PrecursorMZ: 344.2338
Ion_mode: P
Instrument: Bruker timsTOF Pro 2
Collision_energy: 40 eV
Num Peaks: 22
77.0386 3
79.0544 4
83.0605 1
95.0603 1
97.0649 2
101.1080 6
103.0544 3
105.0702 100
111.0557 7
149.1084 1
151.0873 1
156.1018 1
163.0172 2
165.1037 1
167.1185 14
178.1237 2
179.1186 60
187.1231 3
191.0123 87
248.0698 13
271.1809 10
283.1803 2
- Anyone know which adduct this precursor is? [M+H]+
- Which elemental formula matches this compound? C20H29N3O2
- Structural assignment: Cc1ccc(CN(CCO)CC2CCCOC2c2nccn2C)cc1
